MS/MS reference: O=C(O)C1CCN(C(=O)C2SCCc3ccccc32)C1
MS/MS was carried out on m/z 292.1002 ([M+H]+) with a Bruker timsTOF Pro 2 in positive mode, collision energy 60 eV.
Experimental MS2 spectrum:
115.055:1000
149.042:271
134.019:154
91.055:38
98.061:30
89.040:23
